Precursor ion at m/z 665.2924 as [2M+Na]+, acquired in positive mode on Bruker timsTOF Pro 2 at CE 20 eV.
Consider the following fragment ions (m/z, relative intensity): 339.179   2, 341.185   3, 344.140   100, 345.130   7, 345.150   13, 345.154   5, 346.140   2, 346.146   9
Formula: C16H23N3O2S
Fragments: 344.140 C16H23N3NaO2S+
